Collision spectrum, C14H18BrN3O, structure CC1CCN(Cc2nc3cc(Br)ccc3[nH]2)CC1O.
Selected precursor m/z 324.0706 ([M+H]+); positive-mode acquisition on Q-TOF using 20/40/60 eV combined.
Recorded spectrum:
mass=85.065, height=3 [C5H9O+]
mass=98.097, height=5 [C6H12N+]
mass=110.097, height=2 [C7H12N+]
mass=116.107, height=3 [C6H14NO+]
mass=128.107, height=100 [C7H14NO+]
mass=196.971, height=7 [C7H6BrN2+]
mass=208.971, height=8 [C8H6BrN2+]
mass=324.071, height=50 [C14H19BrN3O+]
Ion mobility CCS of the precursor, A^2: 168.7
